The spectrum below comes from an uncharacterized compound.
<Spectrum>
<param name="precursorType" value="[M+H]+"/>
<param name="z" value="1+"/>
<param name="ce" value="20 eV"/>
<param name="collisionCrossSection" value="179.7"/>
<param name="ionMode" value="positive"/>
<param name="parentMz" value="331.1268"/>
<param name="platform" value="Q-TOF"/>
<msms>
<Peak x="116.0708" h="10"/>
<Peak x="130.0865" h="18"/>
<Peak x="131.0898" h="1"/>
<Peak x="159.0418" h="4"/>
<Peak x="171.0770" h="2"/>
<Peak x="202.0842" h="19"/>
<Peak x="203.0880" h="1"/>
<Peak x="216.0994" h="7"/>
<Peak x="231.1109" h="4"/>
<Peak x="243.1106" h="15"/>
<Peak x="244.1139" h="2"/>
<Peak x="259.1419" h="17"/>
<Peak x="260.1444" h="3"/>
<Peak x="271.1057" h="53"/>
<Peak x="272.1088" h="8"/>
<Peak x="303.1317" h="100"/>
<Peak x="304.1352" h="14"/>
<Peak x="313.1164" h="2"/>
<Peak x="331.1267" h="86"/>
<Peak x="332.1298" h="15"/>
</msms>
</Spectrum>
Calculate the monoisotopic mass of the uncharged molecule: 330.1191. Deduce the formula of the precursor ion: C15H18F3N2O3+. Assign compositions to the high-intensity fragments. 303.1317 C14H18F3N2O2+, 271.1057 C13H14F3N2O+, 259.1419 C13H18F3N2+, 243.1106 C12H14F3N2+, 216.0994 C11H13F3N+, 202.0842 C10H11F3N+, 130.0865 C6H12NO2+, 116.0708 C5H10NO2+. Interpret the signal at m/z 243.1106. C12H14F3N2+. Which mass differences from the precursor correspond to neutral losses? CO (carbon monoxide) to 303.1317; C2H4O2 (acetic acid) to 271.1057. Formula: C15H17F3N2O3. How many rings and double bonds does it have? 7. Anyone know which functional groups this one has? carboxylic acid; lactam; tertiary amine; benzene ring; piperazine; trifluoromethyl. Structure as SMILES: C(=O)(O)CCN1CCN(Cc2ccc(C(F)(F)F)cc2)C(=O)C1.
